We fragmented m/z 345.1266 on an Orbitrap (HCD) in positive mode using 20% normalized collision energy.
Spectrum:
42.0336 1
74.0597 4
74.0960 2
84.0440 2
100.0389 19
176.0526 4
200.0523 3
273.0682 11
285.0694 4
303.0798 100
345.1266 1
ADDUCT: [M+H]+
NEUTRAL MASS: 344.1195
PRECURSOR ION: C18H21N2O3S+
FRAGMENTS: 303.0798 C15H15N2O3S+, 273.0682 C14H13N2O2S+, 100.0389 C4H6NO2+
NEUTRAL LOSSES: C3H6 (propene) to 303.0798
FORMULA: C18H20N2O3S
RDBE: 10
GROUPS: imide; urea; benzene ring; thiophene
SMILES: CC(C)OCC1C(=O)N(c2cccc(-c3cccs3)c2)C(=O)N1C
